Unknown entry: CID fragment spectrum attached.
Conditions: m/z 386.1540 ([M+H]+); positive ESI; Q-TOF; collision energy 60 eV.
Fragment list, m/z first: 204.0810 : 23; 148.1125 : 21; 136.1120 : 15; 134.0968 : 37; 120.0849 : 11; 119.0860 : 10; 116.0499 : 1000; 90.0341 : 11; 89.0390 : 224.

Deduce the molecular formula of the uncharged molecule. C20H23N3O3S. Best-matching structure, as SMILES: c1(C#N)ccc(CS(=O)(=O)N(C)CC(=O)Nc2c(C)cc(C)cc2C)cc1.
